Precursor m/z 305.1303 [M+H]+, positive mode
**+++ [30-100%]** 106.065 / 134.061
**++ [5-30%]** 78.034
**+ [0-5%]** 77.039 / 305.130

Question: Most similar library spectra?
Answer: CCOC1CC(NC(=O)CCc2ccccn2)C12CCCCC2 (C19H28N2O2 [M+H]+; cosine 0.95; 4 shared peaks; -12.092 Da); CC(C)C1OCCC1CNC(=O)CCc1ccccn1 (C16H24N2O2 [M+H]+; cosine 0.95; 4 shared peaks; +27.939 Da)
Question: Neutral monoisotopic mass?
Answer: 304.1223
Question: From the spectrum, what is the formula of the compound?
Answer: C16H17FN2O3
Question: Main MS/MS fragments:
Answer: 134.061 C8H8NO+; 106.065 C7H8N+; 78.034 C5H4N+
Question: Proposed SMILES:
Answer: COc1cc(OC)c(NC(=O)CCc2ccccn2)cc1F
Question: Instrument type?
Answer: Bruker timsTOF Pro 2
Question: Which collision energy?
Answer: stepped 20/40/60 eV
Question: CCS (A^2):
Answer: 174.2
